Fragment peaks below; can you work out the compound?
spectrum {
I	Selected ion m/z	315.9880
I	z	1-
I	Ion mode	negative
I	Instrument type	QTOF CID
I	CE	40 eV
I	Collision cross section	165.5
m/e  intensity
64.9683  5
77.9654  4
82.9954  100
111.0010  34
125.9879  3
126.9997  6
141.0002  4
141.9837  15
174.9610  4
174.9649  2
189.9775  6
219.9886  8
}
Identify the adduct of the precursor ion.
[M-H]-
State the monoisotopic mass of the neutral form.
316.9947
Write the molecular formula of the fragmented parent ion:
C12H11ClNO3S2-
List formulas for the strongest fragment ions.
219.9886 C10H6NOS2-; 174.9610 C6H4ClO2S-; 141.0002 C6H5O2S-; 111.0010 C6H4Cl-; 82.9954 C4H3S-; 77.9654 NO2S-
The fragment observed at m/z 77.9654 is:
NO2S-
To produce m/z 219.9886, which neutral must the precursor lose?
C2H5ClO2
Which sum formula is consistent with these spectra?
C12H12ClNO3S2
What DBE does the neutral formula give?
7
What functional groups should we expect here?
methoxy; sulfonamide; benzene ring; thiophene; aryl chloride
Compound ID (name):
5-chloro-2-methoxy-N-[(thiophen-2-yl)methyl]benzene-1-sulfonamide
Structure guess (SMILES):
COc1ccc(Cl)cc1S(=O)(=O)NCc1cccs1
